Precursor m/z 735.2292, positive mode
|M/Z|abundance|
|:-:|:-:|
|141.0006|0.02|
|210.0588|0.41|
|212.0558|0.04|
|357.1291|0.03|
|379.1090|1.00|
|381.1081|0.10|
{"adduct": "[2M+Na]+", "formula": "C19H20N2O3S", "fragments": "379.1090 C19H20N2NaO3S+; 210.0588 C10H12NO2S+", "smiles": "O=C(C1CCCN1S(=O)(=O)c1ccccc1)N1CCc2ccccc21", "instrument": "Bruker timsTOF Pro 2", "collision_energy": "60 eV", "ccs": "259.1"}
